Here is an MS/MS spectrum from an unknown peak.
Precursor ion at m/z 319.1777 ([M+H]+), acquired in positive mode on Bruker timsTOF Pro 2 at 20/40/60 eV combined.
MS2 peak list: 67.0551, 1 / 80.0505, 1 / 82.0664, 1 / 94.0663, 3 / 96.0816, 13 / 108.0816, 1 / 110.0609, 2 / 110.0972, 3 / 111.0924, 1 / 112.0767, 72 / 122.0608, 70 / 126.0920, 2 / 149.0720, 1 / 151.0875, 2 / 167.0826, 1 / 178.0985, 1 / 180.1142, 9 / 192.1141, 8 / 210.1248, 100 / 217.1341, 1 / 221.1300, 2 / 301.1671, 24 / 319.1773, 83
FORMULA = C16H22N4O3
SMILES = Cc1noc(CC2(O)CCCN(Cc3ncc(C4CC4)o3)C2)n1
NAME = 1-[(5-cyclopropyl-1,3-oxazol-2-yl)methyl]-3-[(3-methyl-1,2,4-oxadiazol-5-yl)methyl]piperidin-3-ol
